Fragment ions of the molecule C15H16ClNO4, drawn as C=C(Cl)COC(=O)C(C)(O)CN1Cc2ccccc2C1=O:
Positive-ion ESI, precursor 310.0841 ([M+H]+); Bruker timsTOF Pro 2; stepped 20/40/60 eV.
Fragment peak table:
strong [over 30%] | 190.0872
medium [5 to 30%] | 91.0554; 118.0663; 134.0613; 146.0611; 147.0685; 172.0768; 200.0717; 310.0851
weak [up to 5%] | 103.0552; 116.0505; 118.0422; 119.0502; 130.0661; 132.0457; 144.0817; 148.0764
